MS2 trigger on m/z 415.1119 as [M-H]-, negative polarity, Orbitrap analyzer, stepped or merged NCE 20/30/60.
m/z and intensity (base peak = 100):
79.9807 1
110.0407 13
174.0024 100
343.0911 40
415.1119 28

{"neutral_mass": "416.1206", "candidate_formulas": "C12H20F4N8S2 (+0.8 ppm), C24H17F5O (-1.9 ppm), C21H21FN2O4S (-3.4 ppm); 107 CHNOPSFCl formulas within 5 ppm", "formula": "C21H21FN2O4S", "precursor_ion": "C21H20FN2O4S-", "class": "Carbazoles", "name": "Ramatroban", "smiles": "O=C(O)CCn1c2c(c3ccccc31)CC(NS(=O)(=O)c1ccc(F)cc1)CC2"}
